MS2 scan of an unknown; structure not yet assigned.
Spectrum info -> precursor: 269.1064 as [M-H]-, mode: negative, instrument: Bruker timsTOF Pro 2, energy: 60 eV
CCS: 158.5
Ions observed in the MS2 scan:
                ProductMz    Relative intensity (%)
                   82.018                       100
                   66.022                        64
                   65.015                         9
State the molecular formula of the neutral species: C11H18N4O2S. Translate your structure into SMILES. CC1CN2CCCC2CN1S(=O)(=O)c1ncc[nH]1.
